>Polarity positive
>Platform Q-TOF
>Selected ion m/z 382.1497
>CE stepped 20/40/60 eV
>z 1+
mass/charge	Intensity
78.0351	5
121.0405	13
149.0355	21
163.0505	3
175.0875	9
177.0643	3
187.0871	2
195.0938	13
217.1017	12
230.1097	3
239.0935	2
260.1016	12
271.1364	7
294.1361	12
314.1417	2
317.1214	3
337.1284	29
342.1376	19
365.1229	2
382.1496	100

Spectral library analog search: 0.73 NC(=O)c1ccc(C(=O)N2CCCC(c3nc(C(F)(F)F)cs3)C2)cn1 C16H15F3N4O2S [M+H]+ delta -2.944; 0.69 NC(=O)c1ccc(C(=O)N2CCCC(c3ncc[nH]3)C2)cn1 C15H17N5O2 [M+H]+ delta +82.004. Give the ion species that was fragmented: [M+H]+. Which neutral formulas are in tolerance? C18H23NO8 (+0.1 ppm), C11H23N7O6S (-1.7 ppm), C17H18F3N5O2 (+3.1 ppm), C18H27Cl2F2NO (-3.5 ppm), C9H26ClFN7O4P (-8.5 ppm); 100 CHNOPSFCl formulas within 10 ppm. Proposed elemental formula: C17H18F3N5O2. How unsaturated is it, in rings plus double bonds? 10. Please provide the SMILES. Cn1cc(C(F)(F)F)nc1C1CCCN(C(=O)c2ccc(C(N)=O)nc2)C1.
